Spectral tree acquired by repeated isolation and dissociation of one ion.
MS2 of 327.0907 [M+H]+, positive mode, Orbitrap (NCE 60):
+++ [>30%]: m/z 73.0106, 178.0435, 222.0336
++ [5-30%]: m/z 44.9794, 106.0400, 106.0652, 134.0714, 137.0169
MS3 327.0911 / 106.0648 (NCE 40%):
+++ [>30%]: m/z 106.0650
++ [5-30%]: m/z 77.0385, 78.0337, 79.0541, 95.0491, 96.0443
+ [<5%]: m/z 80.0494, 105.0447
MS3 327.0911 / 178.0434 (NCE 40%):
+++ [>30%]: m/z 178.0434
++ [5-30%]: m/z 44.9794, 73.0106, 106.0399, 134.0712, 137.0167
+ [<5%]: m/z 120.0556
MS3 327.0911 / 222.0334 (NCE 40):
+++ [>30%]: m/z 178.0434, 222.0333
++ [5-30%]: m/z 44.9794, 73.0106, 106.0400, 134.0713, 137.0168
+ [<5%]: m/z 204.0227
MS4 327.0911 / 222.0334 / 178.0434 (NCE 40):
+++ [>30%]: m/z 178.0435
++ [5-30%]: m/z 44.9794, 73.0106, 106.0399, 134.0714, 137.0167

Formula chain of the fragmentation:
C16H15N4O2S+, minus C9H7N3O2S gives C7H8N+
C16H15N4O2S+, minus C8H7NO2 gives C8H8N3S+
C16H15N4O2S+, minus C7H7N gives C9H8N3O2S+, minus CO2 gives C8H8N3S+
1. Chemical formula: C16H14N4O2S
2. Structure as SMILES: Cc1nc(-c2ncccn2)sc1C(=O)OC(C)c1ccncc1
